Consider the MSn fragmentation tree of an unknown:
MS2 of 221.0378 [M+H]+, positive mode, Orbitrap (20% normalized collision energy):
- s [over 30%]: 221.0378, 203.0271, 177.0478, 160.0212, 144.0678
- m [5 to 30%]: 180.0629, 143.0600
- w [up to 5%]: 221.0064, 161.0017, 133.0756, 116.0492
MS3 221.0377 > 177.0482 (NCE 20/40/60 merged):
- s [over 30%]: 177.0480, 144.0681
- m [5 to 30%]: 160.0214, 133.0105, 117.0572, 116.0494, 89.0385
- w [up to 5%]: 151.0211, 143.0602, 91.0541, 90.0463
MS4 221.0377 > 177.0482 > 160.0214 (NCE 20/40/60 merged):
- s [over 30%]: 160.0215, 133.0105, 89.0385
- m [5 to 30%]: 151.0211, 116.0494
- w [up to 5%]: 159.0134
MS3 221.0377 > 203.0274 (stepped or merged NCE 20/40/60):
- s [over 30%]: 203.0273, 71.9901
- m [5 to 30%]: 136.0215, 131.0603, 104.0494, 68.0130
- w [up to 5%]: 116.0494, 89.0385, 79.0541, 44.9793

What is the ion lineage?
C10H9N2O2S+ -(CO2)-> C9H9N2S+ -(H3N)-> C9H6NS+
C10H9N2O2S+ -(H2O)-> C10H7N2OS+
Formula	C10H8N2O2S
Smiles	Nc1c(-c2ccccc2)nsc1C(=O)O
